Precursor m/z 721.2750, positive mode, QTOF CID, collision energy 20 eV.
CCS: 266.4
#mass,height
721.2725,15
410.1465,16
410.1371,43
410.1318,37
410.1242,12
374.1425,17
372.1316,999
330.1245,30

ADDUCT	[2M+Na]+
FORMULA	C20H19N3O3
FRAGMENTS	372.1316 C20H19N3NaO3+
